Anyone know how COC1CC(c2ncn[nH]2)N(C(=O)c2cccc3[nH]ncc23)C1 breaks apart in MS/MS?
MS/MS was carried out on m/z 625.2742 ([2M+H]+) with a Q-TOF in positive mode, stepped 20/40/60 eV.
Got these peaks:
84.0824 8 [C5H10N+]
145.0413 27 [C8H5N2O+]
158.0962 3
167.0932 7 [C7H11N4O+]
168.0898 2
313.1419 100 [C15H17N6O2+]
